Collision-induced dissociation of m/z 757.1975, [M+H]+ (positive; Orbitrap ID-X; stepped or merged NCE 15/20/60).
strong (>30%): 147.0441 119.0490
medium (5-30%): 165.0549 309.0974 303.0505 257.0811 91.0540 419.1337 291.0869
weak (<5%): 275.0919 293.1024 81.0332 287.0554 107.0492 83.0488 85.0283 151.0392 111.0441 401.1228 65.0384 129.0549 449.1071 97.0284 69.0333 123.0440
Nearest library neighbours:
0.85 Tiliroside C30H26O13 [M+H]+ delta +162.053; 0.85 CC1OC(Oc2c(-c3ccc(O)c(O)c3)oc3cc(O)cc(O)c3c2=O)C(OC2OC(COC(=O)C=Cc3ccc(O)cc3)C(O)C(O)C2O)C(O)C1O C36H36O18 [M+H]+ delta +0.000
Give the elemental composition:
C36H36O18
Name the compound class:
Flavonoids / Flavonoid glycosides
Propose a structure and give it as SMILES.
CC1OC(OCC2OC(Oc3c(-c4ccc(O)c(O)c4)oc4cc(O)cc(O)c4c3=O)C(O)C(O)C2OC(=O)C=Cc2ccc(O)cc2)C(O)C(O)C1O
Name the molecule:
Variabiloside E
Exam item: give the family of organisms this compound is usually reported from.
Rubiaceae
